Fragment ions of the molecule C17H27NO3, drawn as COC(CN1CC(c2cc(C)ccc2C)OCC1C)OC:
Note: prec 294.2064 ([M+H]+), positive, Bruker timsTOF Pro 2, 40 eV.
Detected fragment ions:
133.1016,100 (C10H13+)
131.0861,52 (C10H11+)
172.1128,37 (C12H14N+)
157.0898,31 (C11H11N+)
119.0862,29 (C9H11+)
105.0704,24 (C8H9+)
145.1015,22 (C11H13+)
91.0546,21 (C7H7+)
130.0764,18 (C10H10+)
230.1546,15 (C15H20NO+)
Collision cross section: 172.7
